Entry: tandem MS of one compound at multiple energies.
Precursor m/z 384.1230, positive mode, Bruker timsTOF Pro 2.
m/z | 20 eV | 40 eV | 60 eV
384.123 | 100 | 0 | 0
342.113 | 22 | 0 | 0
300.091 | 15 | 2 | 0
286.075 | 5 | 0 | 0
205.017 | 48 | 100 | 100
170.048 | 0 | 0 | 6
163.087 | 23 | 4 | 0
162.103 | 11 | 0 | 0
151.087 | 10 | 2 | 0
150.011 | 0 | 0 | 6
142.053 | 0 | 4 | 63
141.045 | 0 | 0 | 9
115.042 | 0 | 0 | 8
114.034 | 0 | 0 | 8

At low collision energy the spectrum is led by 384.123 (C19H19ClN5O2+); at high energy, 205.017 (C10H6ClN2O+) takes over.
Adduct	[M+H]+
Fragments	342.113 C17H17ClN5O+; 300.091 C16H15ClN3O+; 205.017 C10H6ClN2O+; 163.087 C9H11N2O+; 162.103 C9H12N3+; 151.087 C8H11N2O+; 142.053 C9H6N2+
Formula	C19H18ClN5O2
Smiles	Cc1nnc(C23CCC2CCN3C(=O)c2ccn(-c3cccc(Cl)c3)n2)o1
